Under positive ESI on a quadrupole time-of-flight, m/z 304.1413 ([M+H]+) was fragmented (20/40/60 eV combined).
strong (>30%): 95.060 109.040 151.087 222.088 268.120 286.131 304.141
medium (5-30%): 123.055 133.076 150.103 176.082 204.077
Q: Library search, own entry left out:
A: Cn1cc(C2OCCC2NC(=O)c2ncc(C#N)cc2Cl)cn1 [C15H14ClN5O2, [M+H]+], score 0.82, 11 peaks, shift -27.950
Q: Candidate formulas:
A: C11H18FN5O4 (-0.9 ppm), C13H25Cl2F2N (+2.7 ppm), C14H17N5O3 (+2.9 ppm); 29 CHNOPSFCl formulas within 10 ppm
Q: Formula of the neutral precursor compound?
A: C14H17N5O3
Q: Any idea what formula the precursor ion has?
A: C14H18N5O3+
Q: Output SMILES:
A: COc1nccc(C(=O)NC2CCOC2c2ccnn2C)n1
